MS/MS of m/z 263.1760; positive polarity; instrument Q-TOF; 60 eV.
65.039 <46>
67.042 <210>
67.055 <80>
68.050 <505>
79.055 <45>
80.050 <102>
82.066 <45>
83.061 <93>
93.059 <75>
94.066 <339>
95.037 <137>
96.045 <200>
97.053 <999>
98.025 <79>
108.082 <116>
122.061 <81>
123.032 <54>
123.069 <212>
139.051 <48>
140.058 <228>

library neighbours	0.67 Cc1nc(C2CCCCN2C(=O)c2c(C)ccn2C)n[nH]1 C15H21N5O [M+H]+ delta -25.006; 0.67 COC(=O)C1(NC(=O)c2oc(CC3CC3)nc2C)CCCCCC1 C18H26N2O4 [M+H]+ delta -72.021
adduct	[M+H]+
neutral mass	262.1681
candidate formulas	C8H22N8S (-0.3 ppm), C15H22N2O2 (+2.3 ppm), C14H27ClO2 (-4.7 ppm); 7 CHNOPSFCl formulas within 10 ppm
formula	C15H22N2O2
smiles	Cc1nc(CC2CC2)oc1C(=O)NC(C)C1CCC1
